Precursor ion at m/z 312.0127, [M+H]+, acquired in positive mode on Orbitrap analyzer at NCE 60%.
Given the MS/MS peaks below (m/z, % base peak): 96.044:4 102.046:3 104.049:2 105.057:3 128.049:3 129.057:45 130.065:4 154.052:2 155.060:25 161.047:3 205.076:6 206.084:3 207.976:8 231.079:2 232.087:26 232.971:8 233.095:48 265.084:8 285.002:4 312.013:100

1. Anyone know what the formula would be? C15H10BrN3
2. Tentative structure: Brc1cc(-c2ccccn2)nc(-c2ccccn2)c1
3. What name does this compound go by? 4'-Bromo-2,2':6',2''-terpyridine
